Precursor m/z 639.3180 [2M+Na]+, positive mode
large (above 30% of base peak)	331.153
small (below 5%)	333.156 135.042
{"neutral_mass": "308.1637", "formula": "C18H20N4O", "fragments": "331.153 C18H20N4NaO+", "instrument": "Bruker timsTOF Pro 2", "collision_energy": "60 eV", "ccs": "241.4"}
